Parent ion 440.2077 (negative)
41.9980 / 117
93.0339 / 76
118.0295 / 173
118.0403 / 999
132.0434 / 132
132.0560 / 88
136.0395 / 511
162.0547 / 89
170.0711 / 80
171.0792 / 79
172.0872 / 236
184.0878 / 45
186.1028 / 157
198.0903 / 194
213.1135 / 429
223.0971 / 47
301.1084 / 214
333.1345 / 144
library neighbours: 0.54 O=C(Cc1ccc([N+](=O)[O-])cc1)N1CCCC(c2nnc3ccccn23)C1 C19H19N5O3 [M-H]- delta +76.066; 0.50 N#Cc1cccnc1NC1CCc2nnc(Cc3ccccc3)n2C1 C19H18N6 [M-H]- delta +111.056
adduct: [M-H]-
neutral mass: 441.2165
formula: C26H27N5O2
smiles: COc1ccccc1C(=O)N1CCCC2(C1)Nc1cccnc1N=C2NCc1ccccc1
instrument: Orbitrap ID-X
collision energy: NCE 60
